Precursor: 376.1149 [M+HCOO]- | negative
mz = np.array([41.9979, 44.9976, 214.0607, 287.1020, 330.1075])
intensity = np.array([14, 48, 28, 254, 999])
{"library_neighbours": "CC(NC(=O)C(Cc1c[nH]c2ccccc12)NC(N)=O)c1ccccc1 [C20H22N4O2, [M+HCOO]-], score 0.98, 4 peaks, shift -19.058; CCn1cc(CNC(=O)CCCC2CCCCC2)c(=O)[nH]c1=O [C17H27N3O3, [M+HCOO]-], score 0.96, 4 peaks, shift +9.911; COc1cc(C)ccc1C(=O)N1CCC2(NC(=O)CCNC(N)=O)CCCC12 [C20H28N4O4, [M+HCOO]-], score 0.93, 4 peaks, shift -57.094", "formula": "C16H17N3O5", "class": "Pyrimidine 2-deoxyribonucleosides", "smiles": "O=C(Nc1ccn(C2CC(O)C(CO)O2)c(=O)n1)c1ccccc1", "name": "N4-Benzoyl-2'-deoxycytidine", "instrument": "Orbitrap ID-X", "collision_energy": "NCE 20"}
